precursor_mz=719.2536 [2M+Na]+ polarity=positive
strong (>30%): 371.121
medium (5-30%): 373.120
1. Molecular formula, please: C15H22F2N2O3S
2. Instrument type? Bruker timsTOF Pro 2
3. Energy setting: 20 eV
4. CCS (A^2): 252.7
